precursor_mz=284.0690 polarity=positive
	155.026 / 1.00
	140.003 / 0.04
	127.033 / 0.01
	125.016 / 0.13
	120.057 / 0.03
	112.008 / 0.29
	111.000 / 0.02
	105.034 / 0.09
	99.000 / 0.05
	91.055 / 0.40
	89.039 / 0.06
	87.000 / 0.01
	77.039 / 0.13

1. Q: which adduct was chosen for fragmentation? [M+H]+
2. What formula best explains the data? C13H14ClNO4
3. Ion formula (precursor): C13H15ClNO4+
4. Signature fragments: 125.016 = chlorobenzyl, 91.055 = benzyl/tropylium, 77.039 = phenyl
5. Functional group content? carboxylic acid; amide; methoxy; benzene ring; aryl chloride
6. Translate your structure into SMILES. OC(=O)C1(NC(=O)Cc2ccc(OC)cc2Cl)CC1
7. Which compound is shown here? 1-[2-(2-chloro-4-methoxyphenyl)acetamido]cyclopropane-1-carboxylic acid
8. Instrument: Bruker timsTOF Pro 2
9. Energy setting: 60 eV
10. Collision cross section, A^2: 158.6
